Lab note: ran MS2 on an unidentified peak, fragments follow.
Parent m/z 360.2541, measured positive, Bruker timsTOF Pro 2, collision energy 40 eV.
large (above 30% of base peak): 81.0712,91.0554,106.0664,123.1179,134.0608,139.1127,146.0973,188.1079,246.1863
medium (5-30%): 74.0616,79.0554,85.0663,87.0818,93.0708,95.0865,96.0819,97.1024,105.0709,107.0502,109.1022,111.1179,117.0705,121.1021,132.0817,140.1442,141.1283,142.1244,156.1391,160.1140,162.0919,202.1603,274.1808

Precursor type [M+H]+; M(neutral) = 360.2541 - 1.0073 = 359.2468 Da.
formula_candidates=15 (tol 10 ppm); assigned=C22H33NO3; error=+2.2 ppm; rdbe=7
Working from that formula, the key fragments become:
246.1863 C16H24NO+, loss of C6H10O2
188.1079 C12H14NO+, loss of C10H20O2
146.0973 C10H12N+, loss of C12H22O3
139.1127 C9H15O+, loss of C13H19NO2
134.0608 C8H8NO+, loss of C14H26O2
123.1179 C9H15+, loss of C13H19NO3
106.0664 C7H8N+, loss of C15H26O3
91.0554 C7H7+, loss of C15H27NO3; benzyl/tropylium
81.0712 C6H9+, loss of C16H25NO3
The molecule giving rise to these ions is CC(C)(C)C1CC(NC(=O)C(OC2CCCC2)c2ccccc2)CCO1 (C22H33NO3).
